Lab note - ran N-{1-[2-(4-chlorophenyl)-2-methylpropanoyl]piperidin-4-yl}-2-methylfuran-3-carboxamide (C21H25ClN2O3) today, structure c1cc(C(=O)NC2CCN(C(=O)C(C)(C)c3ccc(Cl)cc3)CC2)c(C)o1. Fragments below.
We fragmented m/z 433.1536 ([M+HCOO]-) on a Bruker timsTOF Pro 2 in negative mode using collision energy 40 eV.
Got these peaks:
m/z;RA
387.148;999
317.105;181
124.039;158
206.106;131
153.049;46
81.034;45
249.078;32
205.098;27
151.066;27
123.032;22
150.058;20
